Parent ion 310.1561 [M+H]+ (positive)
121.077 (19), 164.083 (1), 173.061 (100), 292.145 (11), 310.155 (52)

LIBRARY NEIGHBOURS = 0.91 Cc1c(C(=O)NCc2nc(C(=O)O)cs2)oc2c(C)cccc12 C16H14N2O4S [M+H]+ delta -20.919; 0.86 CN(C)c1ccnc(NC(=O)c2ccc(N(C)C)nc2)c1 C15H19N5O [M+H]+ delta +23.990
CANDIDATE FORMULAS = C11H19N9S (+1.3 ppm), C16H24NO3P (-1.8 ppm), C18H19N3O2 (+3.5 ppm), C15H23ClF3N (+5.5 ppm), C23H19N (-9.5 ppm); 26 CHNOPSFCl formulas within 10 ppm
FORMULA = C18H19N3O2
SMILES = CCc1ccc2occ(C(=O)NC(C)c3nccc(C)n3)c2c1
INSTRUMENT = Bruker timsTOF Pro 2
COLLISION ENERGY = 20 eV
